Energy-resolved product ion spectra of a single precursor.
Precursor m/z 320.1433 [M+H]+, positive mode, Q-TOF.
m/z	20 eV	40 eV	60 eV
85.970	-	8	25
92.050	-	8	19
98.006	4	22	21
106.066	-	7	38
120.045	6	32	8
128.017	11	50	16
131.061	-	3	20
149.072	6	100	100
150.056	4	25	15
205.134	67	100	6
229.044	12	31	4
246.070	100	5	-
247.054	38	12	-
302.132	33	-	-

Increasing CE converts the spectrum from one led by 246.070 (C12H12N3OS+) to one led by 149.072 (C8H9N2O+).
Interpreted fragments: 302.132 C16H20N3OS+; 247.054 C12H11N2O2S+; 246.070 C12H12N3OS+; 229.044 C12H9N2OS+; 205.134 C12H17N2O+; 149.072 C8H9N2O+; 131.061 C8H7N2+; 128.017 C5H6NOS+. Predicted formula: C16H21N3O2S. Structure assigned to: N-tert-butyl-3-({[4-(hydroxymethyl)-1,3-thiazol-2-yl]methyl}amino)benzamide. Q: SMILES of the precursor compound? s1cc(CO)nc1CNc1cccc(C(=O)NC(C)(C)C)c1.
